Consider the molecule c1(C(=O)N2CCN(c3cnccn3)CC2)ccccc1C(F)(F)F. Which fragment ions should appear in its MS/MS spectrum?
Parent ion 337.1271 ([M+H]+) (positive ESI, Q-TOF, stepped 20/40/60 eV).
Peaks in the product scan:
MZ: 337.129 173.022 145.027 148.088 317.122 242.080 81.046
Abundance: 999 973 451 43 42 38 28
CCS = 172.3
